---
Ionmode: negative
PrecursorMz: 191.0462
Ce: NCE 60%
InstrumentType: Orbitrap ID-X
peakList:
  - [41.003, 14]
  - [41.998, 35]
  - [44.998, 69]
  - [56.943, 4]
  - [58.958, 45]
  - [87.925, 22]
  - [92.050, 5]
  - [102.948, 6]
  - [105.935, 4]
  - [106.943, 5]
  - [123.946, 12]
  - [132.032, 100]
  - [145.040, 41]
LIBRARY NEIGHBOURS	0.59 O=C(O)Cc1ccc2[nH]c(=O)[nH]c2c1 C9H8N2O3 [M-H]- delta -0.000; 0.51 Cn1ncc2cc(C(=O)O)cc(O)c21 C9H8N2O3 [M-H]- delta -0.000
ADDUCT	[M-H]-
FORMULA	C9H8N2O3
